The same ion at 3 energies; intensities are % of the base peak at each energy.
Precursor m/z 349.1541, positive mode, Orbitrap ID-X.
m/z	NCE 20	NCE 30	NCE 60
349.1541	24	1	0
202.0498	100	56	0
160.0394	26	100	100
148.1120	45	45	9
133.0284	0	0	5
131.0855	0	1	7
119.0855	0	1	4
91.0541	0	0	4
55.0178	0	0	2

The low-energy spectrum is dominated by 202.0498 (C11H8NO3+), the high-energy spectrum by 160.0394 (C9H6NO2+).
Adduct	[M+H]+
Formula	C21H20N2O3
Smiles	CC1CN(C(=O)CCN2C(=O)c3ccccc3C2=O)Cc2ccccc21
